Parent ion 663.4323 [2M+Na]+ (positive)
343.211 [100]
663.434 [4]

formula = C17H28N4O2
fragments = 343.211 C17H28N4NaO2+
instrument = Bruker timsTOF Pro 2
collision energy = 20 eV
ccs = 269.3
